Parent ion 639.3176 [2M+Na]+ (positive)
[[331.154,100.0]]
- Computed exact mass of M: 308.1637
- What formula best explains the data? C18H20N4O
- Instrument: Bruker timsTOF Pro 2
- Collision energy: 40 eV
- CCS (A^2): 268.6
